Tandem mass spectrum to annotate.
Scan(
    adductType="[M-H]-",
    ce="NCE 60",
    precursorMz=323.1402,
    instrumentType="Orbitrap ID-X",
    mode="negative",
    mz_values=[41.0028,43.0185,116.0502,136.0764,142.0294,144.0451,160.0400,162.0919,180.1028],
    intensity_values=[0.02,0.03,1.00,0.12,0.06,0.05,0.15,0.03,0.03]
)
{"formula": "C19H20N2O3", "name": "dolasetron", "smiles": "O=C(OC1CC2CC3CC(C1)N2CC3=O)c1c[nH]c2ccccc12"}
